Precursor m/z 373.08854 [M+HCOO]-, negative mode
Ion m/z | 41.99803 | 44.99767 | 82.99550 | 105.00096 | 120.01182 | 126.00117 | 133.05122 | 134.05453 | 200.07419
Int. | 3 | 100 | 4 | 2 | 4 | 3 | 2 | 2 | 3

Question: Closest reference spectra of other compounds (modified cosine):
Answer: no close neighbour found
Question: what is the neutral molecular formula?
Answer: C14H20N2O3S2
Question: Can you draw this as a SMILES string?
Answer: O=C(NCC1CCN(S(=O)(=O)C2CC2)CC1)c1ccsc1
Question: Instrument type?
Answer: Orbitrap ID-X
Question: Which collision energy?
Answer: NCE 60
